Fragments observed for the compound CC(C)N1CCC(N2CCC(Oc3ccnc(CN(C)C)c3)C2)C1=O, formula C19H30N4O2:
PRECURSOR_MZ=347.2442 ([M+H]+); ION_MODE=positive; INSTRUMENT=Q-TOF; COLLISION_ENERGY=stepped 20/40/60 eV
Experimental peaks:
M/Z Abundance Ion
195.1500 100.0 C11H19N2O+
96.0808 33.4 C6H10N+
153.1029 8.8 C8H13N2O+
347.2446 8.6 C19H31N4O2+
98.0967 8.3 C6H12N+
72.0808 5.2 C4H10N+
112.0760 2.6 C6H10NO+
84.0442 2.4 C4H6NO+
167.1548 2.4 C10H19N2+
Collision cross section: 180.5
